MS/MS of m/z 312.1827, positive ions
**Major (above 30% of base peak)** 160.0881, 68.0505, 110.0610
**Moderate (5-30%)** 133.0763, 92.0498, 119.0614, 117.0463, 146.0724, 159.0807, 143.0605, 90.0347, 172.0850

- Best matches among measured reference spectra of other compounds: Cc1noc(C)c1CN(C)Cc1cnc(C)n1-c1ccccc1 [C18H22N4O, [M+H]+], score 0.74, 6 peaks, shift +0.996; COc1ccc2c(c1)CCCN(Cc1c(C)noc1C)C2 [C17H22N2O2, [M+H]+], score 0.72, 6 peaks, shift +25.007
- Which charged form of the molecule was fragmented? [M+H]+
- What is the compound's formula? C17H21N5O
- Main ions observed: 160.0881 C9H10N3+; 146.0724 C8H8N3+; 133.0763 C8H9N2+; 119.0614 C7H7N2+; 117.0463 C7H5N2+; 110.0610 C6H8NO+; 92.0498 C6H6N+; 68.0505 C4H6N+
- Please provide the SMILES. Cc1ccc(C#N)c(N2CCN(Cc3c(C)noc3C)CC2)n1
- Instrument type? Bruker timsTOF Pro 2
- Energy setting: 60 eV
- Collision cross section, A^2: 180.0
